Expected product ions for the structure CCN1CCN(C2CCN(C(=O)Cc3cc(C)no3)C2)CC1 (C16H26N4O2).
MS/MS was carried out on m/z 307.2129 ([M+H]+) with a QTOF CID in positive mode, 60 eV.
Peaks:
# strong (above 30% of base peak)
70.066 82.029 84.081 96.044 97.076 112.100
# medium (5-30%)
68.049 72.081 82.065 94.066 96.081 111.092
CCS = 166.7
